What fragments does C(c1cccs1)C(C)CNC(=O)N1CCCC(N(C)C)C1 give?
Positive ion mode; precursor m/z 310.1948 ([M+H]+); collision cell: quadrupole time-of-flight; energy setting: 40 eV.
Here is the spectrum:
84.0812 = 1000 [C5H10N+]; 155.1184 = 55 [C8H15N2O+]; 127.1234 = 55 [C7H15N2+]; 112.0761 = 34 [C6H10NO+]; 110.0607 = 32 [C6H8NO+]; 97.0110 = 23 [C5H5S+]
Ion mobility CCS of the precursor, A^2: 172.3
